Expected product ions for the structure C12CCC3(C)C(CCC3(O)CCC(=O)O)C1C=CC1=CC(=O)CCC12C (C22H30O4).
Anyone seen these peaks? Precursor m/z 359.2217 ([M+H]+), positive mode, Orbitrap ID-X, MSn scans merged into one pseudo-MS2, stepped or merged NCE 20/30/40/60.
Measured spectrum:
- 143.0854 26% "C11H11+"
- 161.0959 69% "C11H13O+"
- 165.0698 100%
- 173.0960 56% "C12H13O+"
- 187.1116 60% "C13H15O+"
- 189.0697 55%
- 341.2107 27% "C22H29O3+"
- 359.2212 56% "C22H31O4+"
